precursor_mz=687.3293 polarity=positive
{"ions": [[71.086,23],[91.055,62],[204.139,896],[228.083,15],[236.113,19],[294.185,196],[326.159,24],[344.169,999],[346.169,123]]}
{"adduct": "[2M+H]+", "neutral_mass": "343.1606", "formula": "C20H25NO2S", "fragments": "344.169 C20H26NO2S+; 204.139 C13H18NO+; 91.055 C7H7+", "rdbe": "9", "groups": "amide; benzene ring", "smiles": "CCC(C)(C)C(=O)Nc1cccc(CS(=O)Cc2ccccc2)c1", "instrument": "Bruker timsTOF Pro 2", "collision_energy": "20/40/60 eV combined", "ccs": "252.9"}
